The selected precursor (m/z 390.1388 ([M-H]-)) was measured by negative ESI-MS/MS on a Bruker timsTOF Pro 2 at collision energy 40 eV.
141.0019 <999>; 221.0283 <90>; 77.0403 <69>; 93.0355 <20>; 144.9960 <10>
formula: C20H25NO5S
fragments: 221.0283 C11H9O3S-, 141.0019 C6H5O2S-, 77.0403 C6H5-
rdbe: 9
smiles: O=C(NCC1(O)CCCCCC1)c1occc1CS(=O)(=O)c1ccccc1
